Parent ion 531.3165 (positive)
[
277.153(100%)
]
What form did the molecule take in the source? [2M+Na]+. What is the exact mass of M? 254.1630. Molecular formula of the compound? C13H22N2O3. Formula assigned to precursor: C26H44N4NaO6+. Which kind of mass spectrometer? Bruker timsTOF Pro 2. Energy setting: 40 eV. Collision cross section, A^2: 233.0.
